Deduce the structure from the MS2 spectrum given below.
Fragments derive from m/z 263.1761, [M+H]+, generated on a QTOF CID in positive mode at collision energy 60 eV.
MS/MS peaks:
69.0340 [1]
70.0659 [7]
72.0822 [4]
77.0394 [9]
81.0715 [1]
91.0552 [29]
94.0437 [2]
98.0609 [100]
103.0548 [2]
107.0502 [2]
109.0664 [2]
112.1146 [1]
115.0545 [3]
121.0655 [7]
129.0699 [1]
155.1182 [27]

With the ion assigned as [M+H]+, the free molecule has mass 263.1761 - 1.0073 = 262.1688.
For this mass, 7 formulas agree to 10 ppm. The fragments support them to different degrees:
C8H22N8S 0.0 ppm, 23%
C12H23FN2O3 -1.7 ppm, 73%
C15H22N2O2 +2.7 ppm, 98%
C10H23ClN6 +5.9 ppm, 26%
C8H19FN8O +8.5 ppm, 74%
The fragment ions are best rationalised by C15H22N2O2 (delta +2.7 ppm, RDBE 6).
Product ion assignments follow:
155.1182 C8H15N2O+, loss of C7H8O
121.0655 C8H9O+, loss of C7H14N2O
98.0609 C5H8NO+, loss of C10H15NO
91.0552 C7H7+, loss of C8H16N2O2
77.0394 C6H5+, loss of C9H18N2O2; phenyl
72.0822 C4H10N+, loss of C11H13NO2
70.0659 C4H8N+, loss of C11H15NO2; pyrrolinium (proline/pyrrolidine immonium)
All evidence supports C15H22N2O2 with the connectivity Cc1cccc(OCC(C)NC(=O)N2CCCC2)c1.
